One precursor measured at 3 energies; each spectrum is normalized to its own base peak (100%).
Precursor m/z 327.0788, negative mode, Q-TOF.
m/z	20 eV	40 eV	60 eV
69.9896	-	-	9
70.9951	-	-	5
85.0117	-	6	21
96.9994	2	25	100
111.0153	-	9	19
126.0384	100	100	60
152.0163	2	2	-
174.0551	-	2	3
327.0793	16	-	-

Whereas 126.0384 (C6H8NS-) is the most intense fragment under gentle conditions, 96.9994 (C4H3NS-) prevails under harsh ones.
ADDUCT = [M-H]-
FORMULA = C15H15F3N2OS
SMILES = CCc1csc(CC(=O)Nc2ccc(C)c(C(F)(F)F)c2)n1
